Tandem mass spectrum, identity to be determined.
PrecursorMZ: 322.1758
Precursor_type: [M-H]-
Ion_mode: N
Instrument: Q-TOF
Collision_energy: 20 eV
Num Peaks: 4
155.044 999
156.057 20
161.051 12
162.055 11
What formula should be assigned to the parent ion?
C14H23F3N3O2-
What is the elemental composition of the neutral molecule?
C14H24F3N3O2
Which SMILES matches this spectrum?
C1CCCCCN1C(=O)CC(C)NCC(=O)NCC(F)(F)F
